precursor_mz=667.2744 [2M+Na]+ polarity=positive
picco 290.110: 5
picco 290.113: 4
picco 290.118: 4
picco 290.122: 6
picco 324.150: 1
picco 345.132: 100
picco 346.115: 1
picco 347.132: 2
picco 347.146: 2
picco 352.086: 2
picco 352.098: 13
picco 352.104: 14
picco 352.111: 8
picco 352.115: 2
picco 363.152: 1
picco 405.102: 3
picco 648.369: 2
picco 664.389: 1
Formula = C18H18N4O2
Precursor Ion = C36H36N8NaO4+
Fragments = 345.132 C18H18N4NaO2+
Instrument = Bruker timsTOF Pro 2
Collision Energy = 40 eV
Ccs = 251.1
